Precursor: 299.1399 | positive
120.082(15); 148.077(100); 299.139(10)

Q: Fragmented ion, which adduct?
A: [M+H]+
Q: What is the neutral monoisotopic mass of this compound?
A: 298.1317
Q: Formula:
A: C17H18N2O3
Q: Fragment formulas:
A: 148.077 C9H10NO+, 120.082 C8H10N+
Q: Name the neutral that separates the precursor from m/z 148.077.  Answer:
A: C8H9NO2
Q: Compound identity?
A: 4-acetamidophenyl N-methyl-N-(4-methylphenyl)carbamate
Q: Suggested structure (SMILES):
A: CC(=O)Nc1ccc(OC(=O)N(C)c2ccc(C)cc2)cc1
Q: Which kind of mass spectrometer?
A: Bruker timsTOF Pro 2
Q: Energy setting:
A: 20 eV
Q: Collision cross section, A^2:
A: 177.6
